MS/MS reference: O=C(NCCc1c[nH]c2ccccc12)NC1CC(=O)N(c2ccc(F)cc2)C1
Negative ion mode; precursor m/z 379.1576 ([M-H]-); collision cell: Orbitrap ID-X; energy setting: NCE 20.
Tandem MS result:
{"Mz": [176.0509, 202.0977, 159.0919], "height": [100, 82, 21]}
